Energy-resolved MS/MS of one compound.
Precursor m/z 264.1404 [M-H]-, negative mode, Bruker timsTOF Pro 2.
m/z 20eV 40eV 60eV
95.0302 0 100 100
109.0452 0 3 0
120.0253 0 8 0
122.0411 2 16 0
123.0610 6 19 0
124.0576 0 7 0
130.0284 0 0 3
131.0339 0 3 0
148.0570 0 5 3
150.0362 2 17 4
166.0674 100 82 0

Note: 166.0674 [C9H9FNO-] is the top peak at low CE, replaced by 95.0302 [C6H4F-] once the energy is high.
{"fragments": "166.0674 C9H9FNO-, 150.0362 C8H5FNO-, 122.0411 C7H5FN-, 95.0302 C6H4F-", "formula": "C15H20FNO2", "smiles": "O=C(CC1(O)CCCCC1)NCc1ccc(F)cc1"}
